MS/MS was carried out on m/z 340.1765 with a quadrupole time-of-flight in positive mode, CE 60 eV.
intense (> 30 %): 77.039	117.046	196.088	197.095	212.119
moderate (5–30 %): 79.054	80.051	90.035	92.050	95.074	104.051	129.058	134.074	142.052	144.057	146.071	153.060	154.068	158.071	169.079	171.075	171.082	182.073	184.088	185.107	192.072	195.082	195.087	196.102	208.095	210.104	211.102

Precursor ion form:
[M+H]+
Exact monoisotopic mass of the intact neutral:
339.1695
Precursor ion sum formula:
C18H22N5O2+
Major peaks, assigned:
196.088 C12H10N3+; 117.046 C7H5N2+; 77.039 C6H5+
Note: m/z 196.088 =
C12H10N3+
Mass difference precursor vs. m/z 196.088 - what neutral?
C6H12N2O2
Which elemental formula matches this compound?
C18H21N5O2
Determine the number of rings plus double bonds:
11
Key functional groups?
alcohol, aniline nitrogen, nitrile, pyridine, piperidine
Connectivity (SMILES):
Cc1ccc(C#N)c(N2CCCC(O)(Cc3nc(C4CC4)no3)C2)n1
Putative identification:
2-{3-[(3-cyclopropyl-1,2,4-oxadiazol-5-yl)methyl]-3-hydroxypiperidin-1-yl}-6-methylpyridine-3-carbonitrile
